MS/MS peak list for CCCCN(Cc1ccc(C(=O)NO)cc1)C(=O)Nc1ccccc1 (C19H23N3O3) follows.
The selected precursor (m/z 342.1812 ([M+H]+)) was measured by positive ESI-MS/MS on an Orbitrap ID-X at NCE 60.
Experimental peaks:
m/z 44.049 [0.03]  77.038 [0.06]  90.046 [0.11]  94.065 [0.03]  95.049 [0.11]  96.044 [0.04]  104.049 [0.18]  105.033 [0.02]  106.065 [0.03]  118.041 [0.74]  132.044 [1.00]  150.055 [0.14].
